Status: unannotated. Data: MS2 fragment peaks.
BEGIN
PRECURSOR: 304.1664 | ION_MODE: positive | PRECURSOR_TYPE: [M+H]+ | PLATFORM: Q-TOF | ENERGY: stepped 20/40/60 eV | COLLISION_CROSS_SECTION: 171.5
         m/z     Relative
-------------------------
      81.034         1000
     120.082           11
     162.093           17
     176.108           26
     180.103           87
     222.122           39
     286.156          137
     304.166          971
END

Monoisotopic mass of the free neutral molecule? 303.1583. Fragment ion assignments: 286.156 C16H20N3O2+; 222.122 C11H16N3O2+; 180.103 C10H14NO2+; 81.034 C5H5O+. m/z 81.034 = C5H5O+. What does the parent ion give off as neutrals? H2O (water) to 286.156. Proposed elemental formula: C16H21N3O3. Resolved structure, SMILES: OC1(Cc2nc(C3CC3)no2)CCCN(Cc2ccco2)C1.
